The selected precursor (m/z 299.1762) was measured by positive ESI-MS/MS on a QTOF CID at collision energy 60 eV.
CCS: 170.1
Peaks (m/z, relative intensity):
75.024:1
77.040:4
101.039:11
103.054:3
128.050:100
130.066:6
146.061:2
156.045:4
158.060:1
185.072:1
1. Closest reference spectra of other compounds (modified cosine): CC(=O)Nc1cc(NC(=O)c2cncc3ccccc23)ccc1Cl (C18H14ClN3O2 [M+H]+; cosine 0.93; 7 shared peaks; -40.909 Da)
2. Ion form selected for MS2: [M+H]+
3. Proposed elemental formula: C18H22N2O2
4. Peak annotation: 156.045 C10H6NO+, 130.066 C9H8N+, 128.050 C9H6N+, 77.040 C6H5+
5. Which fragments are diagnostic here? 77.040 = phenyl
6. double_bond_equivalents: 9
7. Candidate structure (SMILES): C1C(COC)CCCCN1C(=O)c1cncc2ccccc12
